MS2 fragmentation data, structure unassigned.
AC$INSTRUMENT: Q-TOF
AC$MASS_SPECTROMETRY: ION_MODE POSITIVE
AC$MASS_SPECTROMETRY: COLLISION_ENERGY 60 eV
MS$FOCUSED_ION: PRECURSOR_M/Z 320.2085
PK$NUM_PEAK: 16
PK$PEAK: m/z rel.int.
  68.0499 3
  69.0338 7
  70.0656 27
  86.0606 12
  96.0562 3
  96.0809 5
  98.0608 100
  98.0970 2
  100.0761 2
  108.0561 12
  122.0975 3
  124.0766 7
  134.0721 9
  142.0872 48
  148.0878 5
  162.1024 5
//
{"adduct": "[M+H]+", "formula": "C16H25N5O2", "smiles": "O=C1CCCN1CC(O)CN1CCC(Nc2cccnn2)CC1"}
